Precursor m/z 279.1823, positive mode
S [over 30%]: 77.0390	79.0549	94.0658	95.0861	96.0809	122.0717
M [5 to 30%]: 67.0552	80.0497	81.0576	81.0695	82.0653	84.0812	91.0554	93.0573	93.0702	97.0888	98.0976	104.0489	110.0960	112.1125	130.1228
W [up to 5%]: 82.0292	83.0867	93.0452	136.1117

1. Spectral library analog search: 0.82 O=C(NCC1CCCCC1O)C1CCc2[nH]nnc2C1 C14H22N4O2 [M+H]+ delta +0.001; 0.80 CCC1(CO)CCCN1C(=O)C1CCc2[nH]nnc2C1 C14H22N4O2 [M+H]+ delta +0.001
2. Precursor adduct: [M+H]+
3. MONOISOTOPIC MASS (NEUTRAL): 278.1743
4. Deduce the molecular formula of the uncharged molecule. C14H22N4O2
5. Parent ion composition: C14H23N4O2+
6. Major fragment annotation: 96.0809 C6H10N+, 94.0658 C6H8N+, 77.0390 C6H5+
7. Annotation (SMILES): C1(C(=O)N2CCCC(C)C2CO)CCc2[nH]nnc2C1
8. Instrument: Bruker timsTOF Pro 2
9. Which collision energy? 60 eV
10. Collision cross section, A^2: 166.3
